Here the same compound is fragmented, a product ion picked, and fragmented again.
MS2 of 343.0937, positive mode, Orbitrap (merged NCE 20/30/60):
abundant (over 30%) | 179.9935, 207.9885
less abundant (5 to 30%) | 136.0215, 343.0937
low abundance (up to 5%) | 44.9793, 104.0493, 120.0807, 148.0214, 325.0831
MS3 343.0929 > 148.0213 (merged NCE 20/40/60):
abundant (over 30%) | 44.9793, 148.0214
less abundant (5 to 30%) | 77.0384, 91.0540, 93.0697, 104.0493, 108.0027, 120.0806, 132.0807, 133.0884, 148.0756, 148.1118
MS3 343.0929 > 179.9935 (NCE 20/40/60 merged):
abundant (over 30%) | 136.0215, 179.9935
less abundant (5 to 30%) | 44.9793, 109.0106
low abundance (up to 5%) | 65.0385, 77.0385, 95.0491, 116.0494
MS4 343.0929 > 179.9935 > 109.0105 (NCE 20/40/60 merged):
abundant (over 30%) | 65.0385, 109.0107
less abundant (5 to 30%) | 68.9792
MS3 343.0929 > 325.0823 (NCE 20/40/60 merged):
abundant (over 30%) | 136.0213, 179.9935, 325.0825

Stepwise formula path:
C18H19N2OS2+ -(C10H13NOS)-> C8H6NS+
C18H19N2OS2+ -(C10H13NO)-> C8H6NS2+
C18H19N2OS2+ -(H2O)-> C18H17N2S2+
1. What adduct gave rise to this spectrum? [M+H]+
2. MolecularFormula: C18H18N2OS2
3. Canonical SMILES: CCc1cccc(C)c1NC(=O)CSc1nc2ccccc2s1
4. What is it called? 2-(1,3-benzothiazol-2-ylsulfanyl)-N-(2-ethyl-6-methylphenyl)acetamide
